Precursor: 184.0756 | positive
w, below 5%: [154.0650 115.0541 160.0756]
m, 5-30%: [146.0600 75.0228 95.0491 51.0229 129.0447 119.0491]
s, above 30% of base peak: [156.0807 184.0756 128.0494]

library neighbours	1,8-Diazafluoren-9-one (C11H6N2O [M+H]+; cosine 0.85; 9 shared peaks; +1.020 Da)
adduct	[M+H-H2O]+
candidate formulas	C12H11NO2 (-0.4 ppm), C7H12ClN5 (+3.8 ppm), C5H11N7S (-3.9 ppm); 4 CHNOPSFCl formulas within 5 ppm
formula	C12H11NO2
fragments	156.0807 C11H10N+; 154.0650 C11H8N+; 128.0494 C9H6N+
groups	carboxylic acid, benzene ring, pyridine
name	2-quinolinepropanoic acid
smiles	O=C(O)CCc1ccc2ccccc2n1
instrument	Orbitrap ID-X, MSn scans merged into one pseudo-MS2
collision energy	merged NCE 20/40/45/60
